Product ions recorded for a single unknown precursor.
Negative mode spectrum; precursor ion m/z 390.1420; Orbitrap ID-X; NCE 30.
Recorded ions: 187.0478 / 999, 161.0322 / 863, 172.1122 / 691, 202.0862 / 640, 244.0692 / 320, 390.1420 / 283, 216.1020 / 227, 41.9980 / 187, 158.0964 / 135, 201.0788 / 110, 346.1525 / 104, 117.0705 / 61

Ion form [M-H]-; neutral M computed as 390.1420 + 1.0073 = 391.1493.
Taking C20H20F3N3O2 from the 54 candidates at 5 ppm (-3.8 ppm error, RDBE 11).
Proposed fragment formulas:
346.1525 C19H19F3N3-, loss of CO2
216.1020 C13H14NO2-, loss of C7H5F3N2
202.0862 C12H12NO2-, loss of C8H7F3N2
201.0788 C12H11NO2-, loss of C8H8F3N2
187.0478 C8H6F3N2-, loss of C12H13NO2
172.1122 C12H14N-, loss of C8H5F3N2O2
161.0322 C6H4F3N2-, loss of C14H15NO2
158.0964 C11H12N-, loss of C9H7F3N2O2
41.9980 CNO-, loss of C19H19F3N2O; cyanate
Q: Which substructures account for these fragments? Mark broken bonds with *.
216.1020 *CN(CC(*)=O)C(=O)C(CC)c1ccccc1
202.0862 *C(=O)CN(*)C(=O)C(CC)c1ccccc1
201.0788 *C(=O)CN(*)C(=O)C(CC)c1ccccc1
187.0478 *CCN(*)c1ccnc(C(F)(F)F)c1
The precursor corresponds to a C20H20F3N3O2 species with structure CCC(C(=O)N1CCN(c2ccnc(C(F)(F)F)c2)C(=O)C1)c1ccccc1.
